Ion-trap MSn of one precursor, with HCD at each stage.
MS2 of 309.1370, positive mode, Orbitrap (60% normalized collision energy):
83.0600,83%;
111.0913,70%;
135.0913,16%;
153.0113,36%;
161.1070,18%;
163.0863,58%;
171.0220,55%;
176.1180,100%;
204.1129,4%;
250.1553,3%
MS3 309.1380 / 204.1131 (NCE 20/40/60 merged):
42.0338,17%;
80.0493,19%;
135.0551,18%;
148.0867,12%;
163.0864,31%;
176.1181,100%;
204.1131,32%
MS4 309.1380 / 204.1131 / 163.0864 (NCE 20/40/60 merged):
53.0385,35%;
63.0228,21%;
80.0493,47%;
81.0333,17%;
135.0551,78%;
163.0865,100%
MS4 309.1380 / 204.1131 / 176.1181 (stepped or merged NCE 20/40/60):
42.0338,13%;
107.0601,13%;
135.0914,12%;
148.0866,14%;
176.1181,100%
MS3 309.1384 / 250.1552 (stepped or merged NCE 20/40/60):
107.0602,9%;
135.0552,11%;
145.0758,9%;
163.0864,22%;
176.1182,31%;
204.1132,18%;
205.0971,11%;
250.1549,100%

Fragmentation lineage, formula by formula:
C14H21N4O2S+, minus C3H7NOS gives C11H14N3O+, minus C2H3N gives C9H11N2O+
C14H21N4O2S+, minus C3H7NOS gives C11H14N3O+, minus CO gives C10H14N3+
C14H21N4O2S+, minus CHNS gives C13H20N3O2+
{"adduct": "[M+H]+", "formula": "C14H20N4O2S", "smiles": "CCOC(=O)C1=C(C)NC(=S)NC1c1cn(CC)nc1C"}
